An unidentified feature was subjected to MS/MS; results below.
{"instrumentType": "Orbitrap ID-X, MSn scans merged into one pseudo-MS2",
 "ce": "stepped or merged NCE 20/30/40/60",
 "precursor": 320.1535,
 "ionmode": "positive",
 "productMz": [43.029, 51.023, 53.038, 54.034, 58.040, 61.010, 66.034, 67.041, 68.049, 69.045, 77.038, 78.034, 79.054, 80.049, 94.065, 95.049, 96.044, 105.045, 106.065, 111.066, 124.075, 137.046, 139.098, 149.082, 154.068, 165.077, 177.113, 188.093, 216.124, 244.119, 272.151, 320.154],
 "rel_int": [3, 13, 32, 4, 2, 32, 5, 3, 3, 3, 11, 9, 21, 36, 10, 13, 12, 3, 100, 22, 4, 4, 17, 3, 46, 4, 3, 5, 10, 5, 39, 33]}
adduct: [M+H]+
formula: C15H21N5OS
smiles: CSCCC(C(=O)Nc1n[nH]c(C2CCC2)n1)n1cccc1
